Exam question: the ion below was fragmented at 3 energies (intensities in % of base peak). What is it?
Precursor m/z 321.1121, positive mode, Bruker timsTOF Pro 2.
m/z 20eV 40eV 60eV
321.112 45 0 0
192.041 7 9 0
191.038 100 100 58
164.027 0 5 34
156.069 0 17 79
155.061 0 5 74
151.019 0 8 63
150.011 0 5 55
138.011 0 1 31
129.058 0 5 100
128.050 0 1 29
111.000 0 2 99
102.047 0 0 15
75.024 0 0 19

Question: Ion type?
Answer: [M+H]+
Question: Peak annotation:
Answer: 191.038 C10H8ClN2+, 156.069 C10H8N2+, 155.061 C10H7N2+, 128.050 C9H6N+, 111.000 C6H4Cl+, 75.024 C6H3+
Question: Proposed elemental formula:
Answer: C15H17ClN4O2
Question: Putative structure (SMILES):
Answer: NC(=O)C1CN(Cc2ccn(-c3ccc(Cl)cc3)n2)CCO1
